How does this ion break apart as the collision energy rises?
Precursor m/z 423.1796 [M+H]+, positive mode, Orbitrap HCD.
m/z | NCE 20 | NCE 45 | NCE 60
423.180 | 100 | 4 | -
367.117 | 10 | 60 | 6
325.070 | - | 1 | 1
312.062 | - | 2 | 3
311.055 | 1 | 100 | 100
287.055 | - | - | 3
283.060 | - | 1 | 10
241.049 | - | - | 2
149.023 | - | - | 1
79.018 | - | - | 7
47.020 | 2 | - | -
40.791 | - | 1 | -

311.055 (C17H11O6+) becomes the base peak at high energy, while 423.180 (C25H27O6+) holds that role at low energy.
For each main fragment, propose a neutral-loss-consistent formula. 367.117 C21H19O6+; 311.055 C17H11O6+; 283.060 C16H11O5+
Formula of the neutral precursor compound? C25H26O6
Structure, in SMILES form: c1c(-c2cc(=O)c3c(O)cc(O)c(CC=C(C)C)c3o2)cc(O)c(O)c1CC=C(C)C
What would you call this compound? Epimedokoreanin B
